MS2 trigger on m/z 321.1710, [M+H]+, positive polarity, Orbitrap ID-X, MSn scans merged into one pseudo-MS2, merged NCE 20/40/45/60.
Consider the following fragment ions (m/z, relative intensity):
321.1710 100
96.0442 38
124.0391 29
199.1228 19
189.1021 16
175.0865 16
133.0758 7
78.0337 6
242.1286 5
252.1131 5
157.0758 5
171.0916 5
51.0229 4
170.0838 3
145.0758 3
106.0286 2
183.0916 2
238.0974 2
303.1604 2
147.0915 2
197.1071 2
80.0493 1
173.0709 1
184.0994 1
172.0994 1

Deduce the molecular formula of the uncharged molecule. C19H20N4O
Give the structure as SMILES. C1CCCN(C(=O)c2ccccn2)C1c1nc2ccccc2n1C
